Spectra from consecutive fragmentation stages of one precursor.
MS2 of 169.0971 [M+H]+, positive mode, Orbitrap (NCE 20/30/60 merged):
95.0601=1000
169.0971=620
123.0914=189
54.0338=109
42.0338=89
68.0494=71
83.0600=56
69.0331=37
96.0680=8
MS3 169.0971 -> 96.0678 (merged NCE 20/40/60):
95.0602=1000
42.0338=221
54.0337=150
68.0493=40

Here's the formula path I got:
C8H13N2O2+ -(C3H5O2)-> C5H8N2+
{"formula": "C8H12N2O2", "smiles": "CC(Cc1cnn(C)c1)C(=O)O", "name": "2-methyl-3-(1-methyl-1H-pyrazol-4-yl)propanoic acid"}
